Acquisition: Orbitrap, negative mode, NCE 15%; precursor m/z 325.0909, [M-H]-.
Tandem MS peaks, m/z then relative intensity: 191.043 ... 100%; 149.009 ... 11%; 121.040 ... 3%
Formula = C14H13F3N4O2
Precursor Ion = C14H12F3N4O2-
Groups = amide, pyridine, trifluoromethyl
Smiles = CC(C(=O)NCc1ccncc1)n1nc(C(F)(F)F)ccc1=O
